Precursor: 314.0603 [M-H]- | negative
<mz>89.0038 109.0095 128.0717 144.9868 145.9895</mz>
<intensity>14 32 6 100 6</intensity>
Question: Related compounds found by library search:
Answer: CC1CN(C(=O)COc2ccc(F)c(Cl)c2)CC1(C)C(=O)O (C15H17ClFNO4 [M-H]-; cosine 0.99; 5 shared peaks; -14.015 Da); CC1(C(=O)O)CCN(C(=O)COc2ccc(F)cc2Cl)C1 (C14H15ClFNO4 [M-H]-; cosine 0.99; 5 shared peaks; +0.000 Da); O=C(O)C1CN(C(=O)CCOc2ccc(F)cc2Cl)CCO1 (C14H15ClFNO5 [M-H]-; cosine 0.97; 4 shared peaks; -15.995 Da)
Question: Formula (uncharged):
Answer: C14H15ClFNO4
Question: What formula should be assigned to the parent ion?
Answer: C14H14ClFNO4-
Question: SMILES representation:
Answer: O=C(O)C1CCCN(C(=O)COc2ccc(F)c(Cl)c2)C1
Question: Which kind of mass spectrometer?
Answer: Bruker timsTOF Pro 2
Question: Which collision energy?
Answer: 60 eV
Question: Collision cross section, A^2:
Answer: 169.4
